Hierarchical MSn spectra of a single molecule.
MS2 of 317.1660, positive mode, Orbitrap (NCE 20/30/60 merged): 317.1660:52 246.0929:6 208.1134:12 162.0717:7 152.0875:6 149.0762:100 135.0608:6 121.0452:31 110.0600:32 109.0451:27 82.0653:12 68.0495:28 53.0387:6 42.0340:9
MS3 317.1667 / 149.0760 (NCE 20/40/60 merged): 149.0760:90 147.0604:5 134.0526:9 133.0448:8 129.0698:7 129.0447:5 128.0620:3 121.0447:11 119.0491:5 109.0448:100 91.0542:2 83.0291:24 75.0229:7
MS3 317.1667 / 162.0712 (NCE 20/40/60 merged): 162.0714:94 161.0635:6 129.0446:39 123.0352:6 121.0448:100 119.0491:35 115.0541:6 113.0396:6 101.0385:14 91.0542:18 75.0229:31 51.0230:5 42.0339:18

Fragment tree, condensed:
C18H22FN2O2+, minus C8H12N2O2 gives C10H10F+
C18H22FN2O2+, minus C8H13NO2 gives C10H9FN+
1. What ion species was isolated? [M+H]+
2. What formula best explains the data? C18H21FN2O2
3. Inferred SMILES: Cc1noc(C)c1CN(C)C(=O)C1(c2cccc(F)c2)CCC1
